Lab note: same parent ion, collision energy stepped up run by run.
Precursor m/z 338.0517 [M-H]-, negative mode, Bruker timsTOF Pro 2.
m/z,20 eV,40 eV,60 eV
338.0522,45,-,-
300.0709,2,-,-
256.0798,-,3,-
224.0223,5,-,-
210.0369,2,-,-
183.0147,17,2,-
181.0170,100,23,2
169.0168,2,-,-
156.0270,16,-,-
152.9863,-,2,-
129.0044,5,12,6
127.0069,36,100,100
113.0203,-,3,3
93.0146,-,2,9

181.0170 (C8H6ClN2O-) dominates at low energy and 127.0069 (C5H4ClN2-) at high energy.
Assigned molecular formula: C15H12ClF2N3O2. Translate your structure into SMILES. O=C(CCNC(=O)c1ccc(F)cc1F)Nc1ccc(Cl)cn1.
